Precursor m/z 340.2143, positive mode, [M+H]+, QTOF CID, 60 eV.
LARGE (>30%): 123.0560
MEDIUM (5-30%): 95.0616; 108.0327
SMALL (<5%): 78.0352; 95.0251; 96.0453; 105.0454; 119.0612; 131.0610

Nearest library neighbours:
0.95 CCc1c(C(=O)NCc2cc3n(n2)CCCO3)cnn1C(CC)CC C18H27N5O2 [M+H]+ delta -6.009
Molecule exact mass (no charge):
339.2059
Which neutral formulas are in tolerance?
C19H25N5O (+3.3 ppm), C19H33NS2 (+4.7 ppm), C17H35Cl2NO (-7.5 ppm); 20 CHNOPSFCl formulas within 10 ppm
Elemental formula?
C19H25N5O
What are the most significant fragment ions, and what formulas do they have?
131.0610 C8H7N2+; 123.0560 C6H7N2O+; 95.0616 C5H7N2+
What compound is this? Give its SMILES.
N(C)(Cc1nc2ccccc2[nH]1)C(=O)c1cnn(C(C)(C)C)c1CC
